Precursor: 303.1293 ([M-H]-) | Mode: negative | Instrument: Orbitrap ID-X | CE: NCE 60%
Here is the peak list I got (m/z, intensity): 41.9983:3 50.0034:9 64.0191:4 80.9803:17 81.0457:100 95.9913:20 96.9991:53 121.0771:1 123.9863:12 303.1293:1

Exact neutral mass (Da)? 304.1358. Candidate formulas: C15H26ClO2P (+2.2 ppm), C15H20N4OS (+2.6 ppm), C12H18F6N2 (-2.8 ppm); 16 CHNOPSFCl formulas within 5 ppm. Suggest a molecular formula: C15H20N4OS. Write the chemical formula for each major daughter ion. 123.9863 C5H2NOS-, 96.9991 C4H3NS-, 95.9913 C4H2NS-, 81.0457 C4H5N2-, 80.9803 C4HS-. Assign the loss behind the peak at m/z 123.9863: C10H17N3. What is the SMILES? Cc1nccn1CC1CCN(C(=O)Nc2cccs2)CC1.
